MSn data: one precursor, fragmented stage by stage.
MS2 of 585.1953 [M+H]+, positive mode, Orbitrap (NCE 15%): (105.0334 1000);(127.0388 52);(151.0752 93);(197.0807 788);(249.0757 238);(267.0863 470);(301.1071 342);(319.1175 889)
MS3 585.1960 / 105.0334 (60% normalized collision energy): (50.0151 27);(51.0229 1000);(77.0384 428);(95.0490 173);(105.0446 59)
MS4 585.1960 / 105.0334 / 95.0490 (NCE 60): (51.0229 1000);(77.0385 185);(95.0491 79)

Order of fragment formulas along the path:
C30H33O12+, minus C23H28O11 gives C7H5O+
FORMULA: C30H32O12
CLASS: Lipids and lipid-like molecules > Prenol lipids
SMILES: OC1C(COC(=O)c2ccccc2)OC(OC23CC4C(O)CC2(C)OC(=O)C43COC(=O)c2ccccc2)C(O)C1O
NAME: Benzoylalbiflorin
